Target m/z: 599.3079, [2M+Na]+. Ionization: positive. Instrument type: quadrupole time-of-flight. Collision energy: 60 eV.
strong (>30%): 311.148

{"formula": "C15H20N4O2", "precursor_ion": "C30H40N8NaO4+"}
